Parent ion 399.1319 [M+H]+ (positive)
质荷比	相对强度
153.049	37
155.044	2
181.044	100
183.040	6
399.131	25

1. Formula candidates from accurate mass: C20H22N4OS2 (+2.8 ppm), C16H19F5N2O4 (-4.7 ppm), C16H20ClFN6O3 (-5.8 ppm), C21H25Cl2FO2 (+7.7 ppm); 175 CHNOPSFCl formulas within 10 ppm
2. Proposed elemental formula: C20H22N4OS2
3. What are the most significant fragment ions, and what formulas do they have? 181.044 C8H9N2OS+, 153.049 C7H9N2S+
4. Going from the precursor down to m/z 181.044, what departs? C12H14N2S
5. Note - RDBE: 12
6. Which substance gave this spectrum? N-{4-methyl-5-[(4-methylphenyl)methyl]-1,3-thiazol-2-yl}-1-(1,3-thiazol-2-yl)pyrrolidine-2-carboxamide
7. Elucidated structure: Cc1ccc(Cc2sc(NC(=O)C3CCCN3c3nccs3)nc2C)cc1
8. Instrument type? Bruker timsTOF Pro 2
9. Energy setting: 20 eV
10. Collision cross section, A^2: 199.3
